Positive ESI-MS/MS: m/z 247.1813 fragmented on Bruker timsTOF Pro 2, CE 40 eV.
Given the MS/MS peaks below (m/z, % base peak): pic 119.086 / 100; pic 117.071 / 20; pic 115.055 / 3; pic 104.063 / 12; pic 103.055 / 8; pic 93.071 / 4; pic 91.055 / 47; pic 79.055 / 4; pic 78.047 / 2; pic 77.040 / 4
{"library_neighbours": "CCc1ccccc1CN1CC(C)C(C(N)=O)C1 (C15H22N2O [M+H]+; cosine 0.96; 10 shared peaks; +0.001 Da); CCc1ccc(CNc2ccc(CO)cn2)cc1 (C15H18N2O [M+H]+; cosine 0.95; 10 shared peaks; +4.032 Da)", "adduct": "[M+H]+", "neutral_mass": "246.1732", "formula": "C15H22N2O", "diagnostic_ions": "91.055 = benzyl/tropylium; 77.040 = phenyl", "smiles": "CCc1ccc(CN2CC(C)C(C(N)=O)C2)cc1"}
